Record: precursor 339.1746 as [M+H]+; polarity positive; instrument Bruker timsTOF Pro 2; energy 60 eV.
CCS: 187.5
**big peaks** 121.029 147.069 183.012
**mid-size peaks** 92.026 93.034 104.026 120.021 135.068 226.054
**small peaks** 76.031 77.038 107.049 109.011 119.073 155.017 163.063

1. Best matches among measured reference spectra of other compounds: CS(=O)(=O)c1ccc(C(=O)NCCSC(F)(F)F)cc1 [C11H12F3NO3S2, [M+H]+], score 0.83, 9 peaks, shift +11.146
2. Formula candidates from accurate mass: C14H24F6O2 (-2.1 ppm), C17H26N2O3S (+2.7 ppm), C22H26OS (-9.2 ppm); 43 CHNOPSFCl formulas within 10 ppm
3. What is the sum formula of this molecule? C17H26N2O3S
4. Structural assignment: CCC1CCCCN1CCNC(=O)c1ccc(S(C)(=O)=O)cc1
